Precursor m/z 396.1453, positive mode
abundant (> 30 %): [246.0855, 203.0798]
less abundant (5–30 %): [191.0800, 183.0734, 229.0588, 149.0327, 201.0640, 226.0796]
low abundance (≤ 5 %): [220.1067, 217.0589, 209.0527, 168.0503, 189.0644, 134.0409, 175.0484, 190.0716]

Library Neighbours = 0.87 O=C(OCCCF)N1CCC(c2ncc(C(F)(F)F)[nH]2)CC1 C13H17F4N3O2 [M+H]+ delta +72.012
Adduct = [M+H]+
Neutral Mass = 395.1369
Formula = C18H17F4N5O
Fragments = 246.0855 C10H11F3N3O+, 229.0588 C10H8F3N2O+, 201.0640 C9H8F3N2+
Smiles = N#Cc1ccc(CNC(=O)N2CCCC(c3ncc(C(F)(F)F)[nH]3)C2)cc1F
Instrument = Bruker timsTOF Pro 2
Collision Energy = 40 eV
Ccs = 187.5
